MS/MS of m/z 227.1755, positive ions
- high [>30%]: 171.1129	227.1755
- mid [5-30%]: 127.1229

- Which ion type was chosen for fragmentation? [M+H]+
- Formulas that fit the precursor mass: C12H22N2O2 (+0.4 ppm)
- From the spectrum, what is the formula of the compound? C12H22N2O2
- Which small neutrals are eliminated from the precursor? C4H8 (butene) to 171.1129, C5H8O2 (a Boc group, as isobutene + CO2) to 127.1229
- Tentative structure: CC(C)(C)OC(=O)N1CC2(CCNCC2)C1
- Which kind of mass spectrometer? Orbitrap ID-X
- Which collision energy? NCE 20
